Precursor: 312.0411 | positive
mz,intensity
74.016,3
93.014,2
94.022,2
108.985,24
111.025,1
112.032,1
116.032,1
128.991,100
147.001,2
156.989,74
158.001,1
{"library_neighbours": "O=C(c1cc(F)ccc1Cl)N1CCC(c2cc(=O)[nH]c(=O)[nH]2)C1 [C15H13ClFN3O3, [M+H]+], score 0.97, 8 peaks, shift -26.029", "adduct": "[M+H]+", "candidate_formulas": "C12H10ClF4NO2 (+0.7 ppm), C11H15Cl2NO5 (+3.5 ppm), C10H15ClNO6P (+4.1 ppm); 72 CHNOPSFCl formulas within 10 ppm", "formula": "C12H10ClF4NO2", "fragments": "108.985 C6H2Cl+", "smiles": "O=C(c1ccc(F)cc1Cl)N1CCC(O)(C(F)(F)F)C1", "instrument": "Bruker timsTOF Pro 2", "collision_energy": "60 eV", "ccs": "158.2"}
